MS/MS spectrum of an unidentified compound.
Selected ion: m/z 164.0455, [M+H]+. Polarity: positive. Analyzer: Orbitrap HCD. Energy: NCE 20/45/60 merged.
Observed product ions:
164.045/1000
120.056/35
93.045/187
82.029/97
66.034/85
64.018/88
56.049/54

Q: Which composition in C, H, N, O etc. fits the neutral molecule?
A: C7H5N3O2
Q: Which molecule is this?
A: [1,2,4]TRIAZOLO[4,3-A]PYRIDINE-5-CARBOXYLIC ACID
Q: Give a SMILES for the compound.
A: O=C(O)c1cccc2nncn12
